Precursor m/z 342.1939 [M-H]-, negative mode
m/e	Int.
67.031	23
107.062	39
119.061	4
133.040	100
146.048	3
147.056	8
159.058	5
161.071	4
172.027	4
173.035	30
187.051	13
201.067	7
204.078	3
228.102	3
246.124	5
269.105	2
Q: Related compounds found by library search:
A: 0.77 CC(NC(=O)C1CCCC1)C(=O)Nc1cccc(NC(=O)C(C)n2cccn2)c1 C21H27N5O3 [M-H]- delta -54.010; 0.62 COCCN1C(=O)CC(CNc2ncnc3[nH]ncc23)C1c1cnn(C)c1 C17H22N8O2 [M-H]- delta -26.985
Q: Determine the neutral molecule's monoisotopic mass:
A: 343.2008
Q: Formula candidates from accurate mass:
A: C9H27FN9O2P (+0.7 ppm), C18H25N5O2 (+1.0 ppm), C18H33NOS2 (+2.4 ppm), C13H31FN3O4P (-7.1 ppm), C18H30FNO2S (+8.9 ppm); 28 CHNOPSFCl formulas within 10 ppm
Q: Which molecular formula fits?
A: C18H25N5O2
Q: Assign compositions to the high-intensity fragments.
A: 246.124 C13H16N3O2-; 201.067 C11H9N2O2-; 187.051 C10H7N2O2-; 173.035 C9H5N2O2-; 147.056 C8H7N2O-; 133.040 C7H5N2O-; 107.062 C6H7N2-; 67.031 C3H3N2-
Q: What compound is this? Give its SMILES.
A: CC(C)N(C)CC(=O)Nc1cccc(NC(=O)C(C)n2cccn2)c1
Q: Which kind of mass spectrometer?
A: Bruker timsTOF Pro 2
Q: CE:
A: 60 eV
Q: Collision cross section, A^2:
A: 193.6
